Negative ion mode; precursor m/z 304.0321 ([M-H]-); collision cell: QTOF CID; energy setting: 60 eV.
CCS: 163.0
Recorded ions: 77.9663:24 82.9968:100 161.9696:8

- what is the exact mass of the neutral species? 305.0392
- Formula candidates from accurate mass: C9H15ClF2NO4P (-0.5 ppm), C11H15NO5S2 (+0.7 ppm), C10H2F3N9 (+2.8 ppm), C15H7N5OS (+7.4 ppm), C13H9FN3O3P (+9.2 ppm); 63 CHNOPSFCl formulas within 10 ppm
- Deduce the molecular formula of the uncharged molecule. C11H15NO5S2
- Resolved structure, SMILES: O=C(O)C(NS(=O)(=O)c1cccs1)C1CCOCC1
